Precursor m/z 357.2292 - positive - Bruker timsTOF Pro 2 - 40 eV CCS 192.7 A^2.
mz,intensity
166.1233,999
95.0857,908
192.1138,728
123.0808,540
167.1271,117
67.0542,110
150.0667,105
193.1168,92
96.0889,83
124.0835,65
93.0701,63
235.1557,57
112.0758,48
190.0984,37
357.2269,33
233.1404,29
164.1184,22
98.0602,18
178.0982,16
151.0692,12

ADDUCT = [M+H]+
FORMULA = C20H28N4O2
SMILES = O=C(C1=CCCCCC1)N1CCOC(c2ccnc(N3CCCC3)n2)C1
NAME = 4-(cyclohept-1-ene-1-carbonyl)-2-[2-(pyrrolidin-1-yl)pyrimidin-4-yl]morpholine
